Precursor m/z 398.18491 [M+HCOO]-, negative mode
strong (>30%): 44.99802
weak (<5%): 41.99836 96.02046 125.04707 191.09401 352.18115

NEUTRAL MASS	353.1852
FORMULA	C19H23N5O2
FRAGMENTS	125.04707 C4H5N4O-
INSTRUMENT	Orbitrap ID-X, MSn scans merged into one pseudo-MS2
COLLISION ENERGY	NCE 15/20/40/60 merged
